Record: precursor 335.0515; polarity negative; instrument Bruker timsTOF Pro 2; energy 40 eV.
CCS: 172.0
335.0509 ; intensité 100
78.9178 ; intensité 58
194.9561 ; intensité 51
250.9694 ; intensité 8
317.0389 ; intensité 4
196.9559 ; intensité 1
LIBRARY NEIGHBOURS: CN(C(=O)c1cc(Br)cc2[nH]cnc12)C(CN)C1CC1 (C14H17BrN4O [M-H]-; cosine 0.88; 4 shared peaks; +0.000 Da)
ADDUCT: [M-H]-
NEUTRAL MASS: 336.0586
FORMULA: C14H17BrN4O
PRECURSOR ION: C14H16BrN4O-
FRAGMENTS: 250.9694 C9H6BrN3O-, 194.9561 C7H4BrN2-, 78.9178 Br-
SMILES: NCC1CCCCN1C(=O)c1cc(Br)cc2[nH]cnc12
